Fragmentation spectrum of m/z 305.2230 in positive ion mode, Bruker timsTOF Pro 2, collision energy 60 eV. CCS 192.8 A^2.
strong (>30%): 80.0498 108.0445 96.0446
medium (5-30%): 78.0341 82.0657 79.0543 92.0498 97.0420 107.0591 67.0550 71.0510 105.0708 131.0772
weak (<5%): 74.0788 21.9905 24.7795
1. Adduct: [M+H]+
2. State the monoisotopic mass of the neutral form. 304.2151
3. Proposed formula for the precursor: C18H29N2O2+
4. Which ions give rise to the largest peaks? 108.0445 C6H6NO+; 96.0446 C5H6NO+; 80.0498 C5H6N+
5. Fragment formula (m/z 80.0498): C5H6N+
6. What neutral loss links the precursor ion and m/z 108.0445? C12H23NO
7. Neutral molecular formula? C18H28N2O2
8. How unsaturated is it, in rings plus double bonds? 6
9. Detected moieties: secondary amine, pyridine
10. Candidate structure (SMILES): C(C)(C)OC1CC(NCc2ccnc(OC3CCCC3)c2)C1
